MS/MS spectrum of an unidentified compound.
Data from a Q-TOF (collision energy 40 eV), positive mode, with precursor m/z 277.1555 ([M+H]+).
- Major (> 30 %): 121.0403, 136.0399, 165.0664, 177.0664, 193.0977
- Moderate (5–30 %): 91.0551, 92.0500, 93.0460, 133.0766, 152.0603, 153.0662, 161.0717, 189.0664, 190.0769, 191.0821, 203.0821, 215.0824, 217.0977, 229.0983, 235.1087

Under [M+H]+, neutral M equals 277.1555 - 1.0073 = 276.1482 Da.
Neutral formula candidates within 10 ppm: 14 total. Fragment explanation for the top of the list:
C8H20N8OS +0.5 ppm, 73%
C15H20N2O3 +3.0 ppm, 91%
C10H21ClN6O +6.1 ppm, 68%
C8H17FN8O2 +8.6 ppm, 63%
Result: C15H20N2O3 explains the most MS/MS signal at +3.0 ppm, RDBE 7.
Fragments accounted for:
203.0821 C11H11N2O2+, loss of C4H10O
193.0977 C10H13N2O2+, loss of C5H8O
191.0821 C10H11N2O2+, loss of C5H10O
177.0664 C9H9N2O2+, loss of C6H12O
165.0664 C8H9N2O2+, loss of C7H12O
153.0662 C7H9N2O2+, loss of C8H12O
136.0399 C7H6NO2+, loss of C8H15NO
133.0766 C8H9N2+, loss of C7H12O3
121.0403 C6H5N2O+, loss of C9H16O2
Fragment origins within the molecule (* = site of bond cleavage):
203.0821 *C(=O)c1ccc(N2CC(*)OC(C)C2)nc1
193.0977 *C(C)CN(*)c1ccc(C(=O)OC)cn1
191.0821 *C(C)CN(*)c1ccc(C(=O)OC)cn1
177.0664 *CN(C*)c1ccc(C(=O)OC)cn1
Compound: methyl 6-(2-cyclopropyl-6-methylmorpholin-4-yl)pyridine-3-carboxylate. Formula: C15H20N2O3. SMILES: COC(=O)c1ccc(N2CC(C)OC(C3CC3)C2)nc1.
